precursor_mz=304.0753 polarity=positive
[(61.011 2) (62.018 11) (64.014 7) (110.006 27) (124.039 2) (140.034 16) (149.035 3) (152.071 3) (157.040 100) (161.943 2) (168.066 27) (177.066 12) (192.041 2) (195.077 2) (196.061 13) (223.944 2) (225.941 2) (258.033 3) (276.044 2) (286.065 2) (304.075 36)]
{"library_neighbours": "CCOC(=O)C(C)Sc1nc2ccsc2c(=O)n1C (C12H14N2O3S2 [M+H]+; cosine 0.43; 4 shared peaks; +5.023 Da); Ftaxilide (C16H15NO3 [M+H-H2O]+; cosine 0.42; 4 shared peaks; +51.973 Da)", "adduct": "[M+H]+", "candidate_formulas": "C14H13N3O3S (+0.9 ppm), C9H16F2NO6P (-1.0 ppm), C8H19Cl2N5OS (-2.4 ppm), C11H17ClF3NOS (+2.9 ppm), C10H17F3NO2PS (+3.5 ppm); 28 CHNOPSFCl formulas within 5 ppm", "formula": "C14H13N3O3S", "rdbe": "10", "smiles": "C1C2CC(CS2(=O)=O)N1C(=O)c1ccc2nccnc2c1", "instrument": "Orbitrap ID-X", "collision_energy": "NCE 30"}
